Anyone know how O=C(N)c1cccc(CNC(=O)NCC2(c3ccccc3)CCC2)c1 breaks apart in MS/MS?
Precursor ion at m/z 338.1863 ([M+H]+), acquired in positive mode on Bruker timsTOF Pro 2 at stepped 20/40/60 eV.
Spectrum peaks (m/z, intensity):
67.054 4 C5H7+
77.039 4 C6H5+
79.054 4 C6H7+
89.039 10 C7H5+
91.054 100 C7H7+
106.066 7 C7H8N+
115.054 3 C9H7+
117.070 4 C9H9+
119.049 5 C8H7O+
132.045 3 C8H6NO+
134.060 13 C8H8NO+
145.102 33 C11H13+
160.040 28 C9H6NO2+
162.128 22 C11H16N+
177.066 13 C9H9N2O2+
261.127 4
304.134 5 C20H18NO2+
321.160 53 C20H21N2O2+
338.187 8 C20H24N3O2+
